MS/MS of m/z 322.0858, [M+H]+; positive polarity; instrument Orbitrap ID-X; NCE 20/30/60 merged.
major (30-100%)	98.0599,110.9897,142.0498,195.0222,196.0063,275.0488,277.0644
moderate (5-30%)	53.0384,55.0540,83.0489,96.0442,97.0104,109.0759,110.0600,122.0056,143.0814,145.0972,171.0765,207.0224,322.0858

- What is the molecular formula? C14H15N3O4S
- Which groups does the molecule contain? amide, alcohol, piperidine, thiophene
- Best-matching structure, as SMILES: NC(=O)C1(O)CCN(C(=O)c2cc(-c3cccs3)on2)CC1
